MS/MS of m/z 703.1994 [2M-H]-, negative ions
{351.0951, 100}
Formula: C15H20N4O2S2
Rdbe: 8
Instrument: Bruker timsTOF Pro 2
Collision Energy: 20 eV
Ccs: 268.9
